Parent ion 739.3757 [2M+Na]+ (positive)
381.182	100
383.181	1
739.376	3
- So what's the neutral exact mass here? 358.1926
- Molecular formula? C17H30N2O4S
- Instrument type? Bruker timsTOF Pro 2
- Collision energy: stepped 20/40/60 eV
- CCS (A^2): 261.6
